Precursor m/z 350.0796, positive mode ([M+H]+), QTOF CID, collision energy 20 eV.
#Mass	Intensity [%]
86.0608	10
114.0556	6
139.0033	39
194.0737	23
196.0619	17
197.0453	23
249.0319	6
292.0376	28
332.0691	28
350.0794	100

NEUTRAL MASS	349.0717
PRECURSOR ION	C17H17ClNO5+
FRAGMENTS	332.0691 C17H15ClNO4+, 292.0376 C14H11ClNO4+, 139.0033 C6H3O4+
FORMULA	C17H16ClNO5
NAME	5-[2-(3-chlorophenyl)-5-methylmorpholine-4-carbonyl]furan-3-carboxylic acid
SMILES	CC1COC(c2cccc(Cl)c2)CN1C(=O)c1cc(C(=O)O)co1
